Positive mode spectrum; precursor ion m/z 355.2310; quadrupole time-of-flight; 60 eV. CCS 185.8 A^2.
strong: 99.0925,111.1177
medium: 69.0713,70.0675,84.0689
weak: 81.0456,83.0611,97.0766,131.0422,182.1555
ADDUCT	[M+H]+
FORMULA	C18H28F2N4O
SMILES	CC1(C)CCCCC1C(=O)N1CCN(Cc2nccn2C(F)F)CC1
